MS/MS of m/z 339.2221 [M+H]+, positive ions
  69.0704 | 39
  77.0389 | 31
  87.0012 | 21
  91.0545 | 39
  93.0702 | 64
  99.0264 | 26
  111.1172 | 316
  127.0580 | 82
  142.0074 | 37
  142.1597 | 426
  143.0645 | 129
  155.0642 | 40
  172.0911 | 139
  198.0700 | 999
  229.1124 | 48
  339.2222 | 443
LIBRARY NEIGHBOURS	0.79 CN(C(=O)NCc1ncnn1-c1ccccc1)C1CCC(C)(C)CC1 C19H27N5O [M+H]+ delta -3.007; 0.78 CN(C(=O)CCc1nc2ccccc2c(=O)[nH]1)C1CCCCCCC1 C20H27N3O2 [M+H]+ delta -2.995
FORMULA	C17H30N4OS
SMILES	CC(C1CCCCC1)N(C)C(=O)NCc1nnc(C(C)(C)C)s1
NAME	3-[(5-tert-butyl-1,3,4-thiadiazol-2-yl)methyl]-1-(1-cyclohexylethyl)-1-methylurea
INSTRUMENT	Bruker timsTOF Pro 2
COLLISION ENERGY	stepped 20/40/60 eV
CCS	191.0
